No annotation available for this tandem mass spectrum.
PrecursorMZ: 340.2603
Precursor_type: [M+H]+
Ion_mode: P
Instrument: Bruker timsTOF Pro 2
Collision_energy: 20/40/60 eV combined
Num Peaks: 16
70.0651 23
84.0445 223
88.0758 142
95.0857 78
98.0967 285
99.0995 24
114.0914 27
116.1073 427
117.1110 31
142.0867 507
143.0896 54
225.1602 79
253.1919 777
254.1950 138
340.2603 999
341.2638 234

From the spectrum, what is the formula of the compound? C18H33N3O3
Annotation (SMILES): CC1CN(C(=O)NCC2(N3CCOCC3)CCCCC2)CC(C)O1
